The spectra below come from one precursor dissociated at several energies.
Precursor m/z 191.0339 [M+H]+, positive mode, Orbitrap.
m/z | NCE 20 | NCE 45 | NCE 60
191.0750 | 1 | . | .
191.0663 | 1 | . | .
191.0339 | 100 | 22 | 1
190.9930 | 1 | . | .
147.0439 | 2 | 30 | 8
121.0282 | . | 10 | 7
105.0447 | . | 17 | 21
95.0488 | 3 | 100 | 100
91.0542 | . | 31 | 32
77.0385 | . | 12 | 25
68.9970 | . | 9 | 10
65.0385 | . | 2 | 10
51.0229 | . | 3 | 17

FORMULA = C10H6O4
SMILES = c1c(C(=O)O)oc2ccccc2c1=O
NAME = chromocarb
